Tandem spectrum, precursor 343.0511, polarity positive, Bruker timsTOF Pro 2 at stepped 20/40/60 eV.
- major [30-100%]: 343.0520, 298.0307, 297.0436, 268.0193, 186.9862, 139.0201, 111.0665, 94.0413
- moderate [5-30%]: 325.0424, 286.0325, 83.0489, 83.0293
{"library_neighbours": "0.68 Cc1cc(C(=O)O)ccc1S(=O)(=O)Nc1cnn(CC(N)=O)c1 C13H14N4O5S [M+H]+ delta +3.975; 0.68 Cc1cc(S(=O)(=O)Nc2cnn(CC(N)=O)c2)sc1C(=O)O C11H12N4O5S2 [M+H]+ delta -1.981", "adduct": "[M+H]+", "neutral_mass": "342.0434", "formula": "C12H11FN4O5S", "precursor_ion": "C12H12FN4O5S+", "neutral_losses": "CH3NO (formamide (or NH3 + CO)) to 298.0307", "rdbe": "9", "smiles": "NC(=O)Cn1cc(NS(=O)(=O)c2cc(F)cc(C(=O)O)c2)cn1"}
